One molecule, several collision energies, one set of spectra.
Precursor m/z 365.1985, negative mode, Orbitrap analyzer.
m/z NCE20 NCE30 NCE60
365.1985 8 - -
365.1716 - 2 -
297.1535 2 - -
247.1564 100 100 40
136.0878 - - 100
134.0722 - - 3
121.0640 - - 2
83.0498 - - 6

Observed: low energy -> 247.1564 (C13H19N4O-) base peak; high energy -> 136.0878 (C7H10N3-) base peak.
Adduct: [M-H]-
Fragments: 247.1564 C13H19N4O-; 136.0878 C7H10N3-
Formula: C21H26N4O2
Smiles: C(C(=O)N1CCCC(C(=O)Nc2c3c(nn2C)CCC3)C1)c1ccccc1
